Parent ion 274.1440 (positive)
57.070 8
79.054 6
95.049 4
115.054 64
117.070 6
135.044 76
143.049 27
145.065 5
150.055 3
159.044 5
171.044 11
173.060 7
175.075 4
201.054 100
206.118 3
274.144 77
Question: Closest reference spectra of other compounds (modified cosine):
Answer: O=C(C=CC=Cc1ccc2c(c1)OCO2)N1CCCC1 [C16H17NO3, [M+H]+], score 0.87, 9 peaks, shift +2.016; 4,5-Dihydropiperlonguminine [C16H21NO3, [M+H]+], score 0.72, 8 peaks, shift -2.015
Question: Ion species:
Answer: [M+H]+
Question: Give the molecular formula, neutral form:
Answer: C16H19NO3
Question: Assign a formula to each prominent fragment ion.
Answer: 201.054 C12H9O3+; 173.060 C11H9O2+; 171.044 C11H7O2+; 143.049 C10H7O+; 135.044 C8H7O2+; 115.054 C9H7+; 79.054 C6H7+; 57.070 C4H9+
Question: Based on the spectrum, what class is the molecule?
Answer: Organoheterocyclic compounds > Benzodioxoles
Question: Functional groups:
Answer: amide, benzene ring
Question: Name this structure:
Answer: Piperlonguminine
Question: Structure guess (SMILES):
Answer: CC(C)CNC(=O)C=CC=Cc1ccc2c(c1)OCO2
Question: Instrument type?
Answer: Orbitrap ID-X
Question: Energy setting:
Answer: NCE 20/30/60 merged
